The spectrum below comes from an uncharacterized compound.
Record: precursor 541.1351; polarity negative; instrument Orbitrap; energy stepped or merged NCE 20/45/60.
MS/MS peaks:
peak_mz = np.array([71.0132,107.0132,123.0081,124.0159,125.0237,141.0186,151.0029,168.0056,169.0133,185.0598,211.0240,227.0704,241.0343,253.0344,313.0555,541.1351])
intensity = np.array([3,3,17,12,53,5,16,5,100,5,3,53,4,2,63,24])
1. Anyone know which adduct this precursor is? [M-H]-
2. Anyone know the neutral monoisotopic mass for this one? 542.1424
3. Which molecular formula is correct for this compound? C27H26O12
4. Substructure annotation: ester, phenol, alcohol, glycoside, benzene ring
5. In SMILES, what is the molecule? O=C(OCC1OC(Oc2ccc(C=Cc3cc(O)cc(O)c3)cc2)C(O)C(O)C1O)c1cc(O)c(O)c(O)c1
6. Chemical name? Resveratrol 4'-(6-galloylglucoside)
